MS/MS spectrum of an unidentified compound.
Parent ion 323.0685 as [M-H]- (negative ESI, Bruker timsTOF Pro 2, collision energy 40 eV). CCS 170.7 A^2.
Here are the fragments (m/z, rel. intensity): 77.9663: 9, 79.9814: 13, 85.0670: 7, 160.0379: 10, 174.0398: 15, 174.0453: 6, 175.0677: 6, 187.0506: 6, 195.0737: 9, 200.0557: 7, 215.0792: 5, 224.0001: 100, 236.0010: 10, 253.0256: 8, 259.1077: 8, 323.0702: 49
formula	C12H15F3N2O3S
smiles	NS(=O)(=O)c1ccc(N2CCCC(O)C2)c(C(F)(F)F)c1
